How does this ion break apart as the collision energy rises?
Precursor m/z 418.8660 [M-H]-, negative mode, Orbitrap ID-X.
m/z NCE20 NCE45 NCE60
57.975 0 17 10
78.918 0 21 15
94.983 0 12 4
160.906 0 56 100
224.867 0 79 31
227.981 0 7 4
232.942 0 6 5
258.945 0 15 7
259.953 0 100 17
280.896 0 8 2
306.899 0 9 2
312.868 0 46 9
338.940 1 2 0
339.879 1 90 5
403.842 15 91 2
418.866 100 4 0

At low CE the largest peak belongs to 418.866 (C12H8BrN2O2S4-); by high CE, 160.906 (C4H2BrS-) is largest.
Major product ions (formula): 403.842 C11H5BrN2O2S4-, 224.867 C4H2BrO2S2-, 160.906 C4H2BrS-, 78.918 Br-. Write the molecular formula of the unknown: C12H9BrN2O2S4. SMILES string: c1(SC)nc2ccc(NS(=O)(=O)c3ccc(Br)s3)cc2s1. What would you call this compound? Cyto6H6.
